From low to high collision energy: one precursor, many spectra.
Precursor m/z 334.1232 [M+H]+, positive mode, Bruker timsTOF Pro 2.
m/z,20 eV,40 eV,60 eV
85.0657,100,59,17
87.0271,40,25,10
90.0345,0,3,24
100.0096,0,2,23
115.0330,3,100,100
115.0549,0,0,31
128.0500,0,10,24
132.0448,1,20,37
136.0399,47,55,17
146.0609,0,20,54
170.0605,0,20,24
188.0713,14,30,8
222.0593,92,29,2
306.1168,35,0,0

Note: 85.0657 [C5H9O+] is the top peak at low CE, replaced by 115.0330 [C4H7N2S+] once the energy is high.
FRAGMENTS: 188.0713 C11H10NO2+; 170.0605 C11H8NO+; 146.0609 C9H8NO+; 136.0399 C7H6NO2+; 132.0448 C8H6NO+; 128.0500 C9H6N+; 115.0549 C9H7+; 115.0330 C4H7N2S+
FORMULA: C16H19N3O3S
SMILES: CCc1nnsc1C(=O)Nc1cccc(OCC2CCCO2)c1
